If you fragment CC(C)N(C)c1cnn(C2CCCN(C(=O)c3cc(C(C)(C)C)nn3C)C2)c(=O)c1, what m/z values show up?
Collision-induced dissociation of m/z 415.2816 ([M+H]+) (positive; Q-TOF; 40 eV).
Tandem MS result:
165.1031 (999)
415.2819 (196)
277.1661 (196)
248.1763 (184)
168.1140 (119)
192.1139 (115)
110.0605 (46)
332.2086 (45)
Collision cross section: 212.9
